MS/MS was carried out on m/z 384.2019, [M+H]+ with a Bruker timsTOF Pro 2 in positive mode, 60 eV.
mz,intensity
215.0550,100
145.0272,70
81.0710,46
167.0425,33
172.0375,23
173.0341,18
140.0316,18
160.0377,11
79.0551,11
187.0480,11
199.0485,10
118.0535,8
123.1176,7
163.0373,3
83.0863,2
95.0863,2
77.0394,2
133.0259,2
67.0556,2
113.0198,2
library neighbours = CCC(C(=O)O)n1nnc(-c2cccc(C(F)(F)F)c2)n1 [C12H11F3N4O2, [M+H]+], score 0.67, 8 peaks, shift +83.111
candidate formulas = C20H33NO2S2 (-1.7 ppm), C18H24F3N5O (+3.5 ppm), C15H28F3N5OS (-5.3 ppm), C14H31FN5O2PS (+6.8 ppm), C10H23F6N9 (-9.0 ppm); 52 CHNOPSFCl formulas within 10 ppm
formula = C18H24F3N5O
smiles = CC(CO)(NCc1nnnn1-c1ccc(C(F)(F)F)cc1)C1CCCCC1
